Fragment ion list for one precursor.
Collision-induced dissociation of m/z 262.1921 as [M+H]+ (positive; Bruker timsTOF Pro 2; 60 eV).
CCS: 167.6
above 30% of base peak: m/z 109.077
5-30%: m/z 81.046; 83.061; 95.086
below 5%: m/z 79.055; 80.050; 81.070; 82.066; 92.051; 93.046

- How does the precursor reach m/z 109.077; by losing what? C9H15NO
- So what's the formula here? C15H23N3O
- Unsaturation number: 6
- Substructures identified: amide, imidazole
- SMILES: C12CCC(C1)CC2CC(=O)NC(C)c1nccn1C
